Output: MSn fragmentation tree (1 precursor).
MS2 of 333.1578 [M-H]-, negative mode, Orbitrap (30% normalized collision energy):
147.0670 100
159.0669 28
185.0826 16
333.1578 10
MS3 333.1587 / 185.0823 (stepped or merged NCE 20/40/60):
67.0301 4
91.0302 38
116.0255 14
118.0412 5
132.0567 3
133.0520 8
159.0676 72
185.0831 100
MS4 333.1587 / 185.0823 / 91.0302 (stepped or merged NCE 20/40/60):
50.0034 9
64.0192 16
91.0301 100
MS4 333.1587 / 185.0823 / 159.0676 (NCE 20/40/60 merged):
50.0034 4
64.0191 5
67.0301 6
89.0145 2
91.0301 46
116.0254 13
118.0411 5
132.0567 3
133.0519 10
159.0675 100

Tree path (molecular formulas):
C17H17N8-, minus C7H8N4 gives C10H9N4-, minus C2H2 gives C8H7N4-
{"formula": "C17H18N8", "smiles": "Cc1cc(N2CCN(c3ncnc4cc[nH]c34)CC2)n2nccc2n1"}
